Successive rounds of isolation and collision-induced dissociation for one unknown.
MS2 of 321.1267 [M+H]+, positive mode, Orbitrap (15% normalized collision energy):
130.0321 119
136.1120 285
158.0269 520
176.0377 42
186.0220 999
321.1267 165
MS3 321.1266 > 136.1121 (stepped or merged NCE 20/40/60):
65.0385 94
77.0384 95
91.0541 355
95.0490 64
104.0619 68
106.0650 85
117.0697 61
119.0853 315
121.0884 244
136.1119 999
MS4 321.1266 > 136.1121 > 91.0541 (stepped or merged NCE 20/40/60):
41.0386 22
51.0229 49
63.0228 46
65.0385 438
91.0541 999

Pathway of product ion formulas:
C16H21N2O3S+ -(C7H7NO3S)-> C9H14N+ -(C2H7N)-> C7H7+
- What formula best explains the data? C16H20N2O3S
- Structural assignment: Cc1cc(C)c(NC(=O)CN2C(=O)CSC(C)C2=O)c(C)c1
